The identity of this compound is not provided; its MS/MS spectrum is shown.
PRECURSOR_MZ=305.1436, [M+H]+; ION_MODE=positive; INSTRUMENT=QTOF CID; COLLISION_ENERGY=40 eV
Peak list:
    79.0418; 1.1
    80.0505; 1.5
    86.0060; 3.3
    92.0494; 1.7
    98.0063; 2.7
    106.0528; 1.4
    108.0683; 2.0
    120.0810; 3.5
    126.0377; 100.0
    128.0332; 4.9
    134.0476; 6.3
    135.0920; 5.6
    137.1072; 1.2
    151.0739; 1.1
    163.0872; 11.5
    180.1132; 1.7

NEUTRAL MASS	304.1358
PRECURSOR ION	C15H21N4OS+
FRAGMENTS	163.0872 C9H11N2O+, 134.0476 C7H6N2O+, 126.0377 C6H8NS+
FORMULA	C15H20N4OS
RDBE	8
GROUPS	urea, pyridine, thiazole
SMILES	CCC(NC(=O)NC(C)(C)c1nccs1)c1ccncc1
